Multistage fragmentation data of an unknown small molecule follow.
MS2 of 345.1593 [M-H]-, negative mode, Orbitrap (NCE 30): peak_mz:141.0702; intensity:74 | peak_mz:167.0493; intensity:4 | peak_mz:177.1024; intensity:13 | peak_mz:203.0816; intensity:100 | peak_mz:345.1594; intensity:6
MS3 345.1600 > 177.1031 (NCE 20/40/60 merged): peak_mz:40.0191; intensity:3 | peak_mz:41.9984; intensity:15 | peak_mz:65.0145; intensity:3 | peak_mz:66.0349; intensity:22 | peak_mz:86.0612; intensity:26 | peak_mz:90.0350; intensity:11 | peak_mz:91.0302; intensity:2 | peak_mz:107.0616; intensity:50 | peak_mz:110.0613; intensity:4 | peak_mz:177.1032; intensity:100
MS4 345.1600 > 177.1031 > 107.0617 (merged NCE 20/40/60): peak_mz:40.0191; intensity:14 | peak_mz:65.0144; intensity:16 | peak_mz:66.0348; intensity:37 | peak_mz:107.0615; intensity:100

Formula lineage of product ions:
C22H21N2O2- -(C12H8O)-> C10H13N2O- -(C4H6O)-> C6H7N2-
{"formula": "C22H22N2O2", "smiles": "CC(C)C(=O)Nc1cccc(NC(=O)Cc2cccc3ccccc23)c1"}
